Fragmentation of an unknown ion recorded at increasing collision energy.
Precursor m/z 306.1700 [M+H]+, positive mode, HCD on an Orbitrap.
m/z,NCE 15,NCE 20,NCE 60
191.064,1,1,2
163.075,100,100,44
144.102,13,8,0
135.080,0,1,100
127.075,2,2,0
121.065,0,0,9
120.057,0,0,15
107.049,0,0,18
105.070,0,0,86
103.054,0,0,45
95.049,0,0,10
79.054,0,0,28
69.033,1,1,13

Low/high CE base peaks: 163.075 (C10H11O2+) / 135.080 (C9H11O+).
{"formula": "C17H23NO4", "smiles": "CCC1OCCC1C(=O)NC1CCOc2ccc(OC)cc21"}
